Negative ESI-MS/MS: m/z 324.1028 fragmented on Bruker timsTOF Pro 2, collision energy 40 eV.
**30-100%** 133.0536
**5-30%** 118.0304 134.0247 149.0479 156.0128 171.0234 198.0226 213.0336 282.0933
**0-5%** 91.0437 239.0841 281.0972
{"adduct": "[M-H]-", "candidate_formulas": "C13H17FN5O2P (-1.0 ppm), C14H19N3O4S (+1.4 ppm), C15H15N7S (-2.7 ppm), C9H20ClN7O2S (+4.0 ppm); 55 CHNOPSFCl formulas within 10 ppm", "formula": "C14H19N3O4S", "fragments": "213.0336 C8H9N2O3S-; 198.0226 C8H8NO3S-; 171.0234 C6H7N2O2S-; 156.0128 C6H6NO2S-; 133.0536 C8H7NO-", "smiles": "CC(=O)Nc1ccc(S(=O)(=O)N2CCC(C(N)=O)CC2)cc1"}
